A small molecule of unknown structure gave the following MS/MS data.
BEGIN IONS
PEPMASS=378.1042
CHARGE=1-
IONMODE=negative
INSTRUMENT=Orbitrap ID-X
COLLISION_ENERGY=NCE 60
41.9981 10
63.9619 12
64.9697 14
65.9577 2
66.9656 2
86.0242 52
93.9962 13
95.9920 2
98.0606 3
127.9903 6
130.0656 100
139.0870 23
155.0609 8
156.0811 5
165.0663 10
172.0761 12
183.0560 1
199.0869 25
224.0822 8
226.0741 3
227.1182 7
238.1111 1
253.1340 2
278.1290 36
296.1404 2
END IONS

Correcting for [M+Cl]-, the parent compound comes out at 378.1042 - 34.9694 = 343.1348 Da.
Mass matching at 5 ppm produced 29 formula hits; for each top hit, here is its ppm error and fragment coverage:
C15H19F2N3O4 +1.3 ppm, 74%
C18H21N3O2S -1.9 ppm, 98%
C11H18FN9OS +2.6 ppm, 74%
C18H18FN3O3 +4.6 ppm, 87%
Taking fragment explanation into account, C18H21N3O2S ranks highest (-1.9 ppm; RDBE 10).
Fragment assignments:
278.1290 C17H16N3O-, loss of CH5ClOS
199.0869 C12H11N2O-, loss of C6H10ClNOS
172.0761 C11H10NO-, loss of C7H11ClN2OS
165.0663 C8H9N2O2-, loss of C10H12ClNS
139.0870 C7H11N2O-, loss of C11H10ClNOS
130.0656 C9H8N-, loss of C9H13ClN2O2S
41.9981 CNO-, loss of C17H21ClN2OS; cyanate
Give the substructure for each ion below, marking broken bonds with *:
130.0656 *c1cc2cccc(C)c2[nH]1
Structure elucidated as C(=O)(NCC1CC1)C1CSCN1C(=O)c1cc2cccc(C)c2[nH]1; its formula is C18H21N3O2S.
